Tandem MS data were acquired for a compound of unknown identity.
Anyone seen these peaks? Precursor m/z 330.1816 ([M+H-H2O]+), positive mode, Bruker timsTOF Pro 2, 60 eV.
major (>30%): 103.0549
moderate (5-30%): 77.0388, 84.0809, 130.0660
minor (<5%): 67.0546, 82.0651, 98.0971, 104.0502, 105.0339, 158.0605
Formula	C18H25N3O4
Smiles	C1CN(c2ccccc2OC)CCC1NC(=O)CN1CCOCC1=O
